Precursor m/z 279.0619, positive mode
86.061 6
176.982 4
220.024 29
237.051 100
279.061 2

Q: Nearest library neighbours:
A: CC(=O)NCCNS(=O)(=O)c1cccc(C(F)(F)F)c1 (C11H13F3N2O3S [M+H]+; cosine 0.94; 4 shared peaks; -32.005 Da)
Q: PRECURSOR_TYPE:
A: [M+H]+
Q: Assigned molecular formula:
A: C10H12F2N2O3S
Q: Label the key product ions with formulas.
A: 237.051 C8H11F2N2O2S+, 220.024 C8H8F2NO2S+, 86.061 C4H8NO+
Q: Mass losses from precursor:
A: C2H2O (ketene) to 237.051
Q: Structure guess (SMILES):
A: CC(=O)NCCNS(=O)(=O)c1ccc(F)c(F)c1
Q: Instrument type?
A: Bruker timsTOF Pro 2
Q: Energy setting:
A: 20 eV
Q: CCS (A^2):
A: 158.8
